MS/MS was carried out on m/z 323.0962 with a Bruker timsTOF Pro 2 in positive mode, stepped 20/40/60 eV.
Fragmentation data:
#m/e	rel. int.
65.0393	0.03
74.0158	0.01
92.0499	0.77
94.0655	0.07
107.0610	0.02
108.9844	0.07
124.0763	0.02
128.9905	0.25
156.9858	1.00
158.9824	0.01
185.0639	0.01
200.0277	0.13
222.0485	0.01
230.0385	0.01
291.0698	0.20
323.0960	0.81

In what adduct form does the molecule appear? [M+H]+
Provide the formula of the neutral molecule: C16H16ClFN2O2
Detected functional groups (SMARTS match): amide, methoxy, benzene ring, pyridine, aryl fluoride, aryl chloride
What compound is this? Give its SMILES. COCCN(Cc1cccnc1)C(=O)c1ccc(Cl)cc1F
